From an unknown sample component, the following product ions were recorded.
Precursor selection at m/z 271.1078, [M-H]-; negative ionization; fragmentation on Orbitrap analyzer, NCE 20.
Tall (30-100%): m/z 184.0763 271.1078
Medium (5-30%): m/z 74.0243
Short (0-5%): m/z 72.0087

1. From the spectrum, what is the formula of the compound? C15H16N2O3
2. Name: L-ANAP
3. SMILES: CC(=O)c1ccc2cc(NCC(N)C(=O)O)ccc2c1
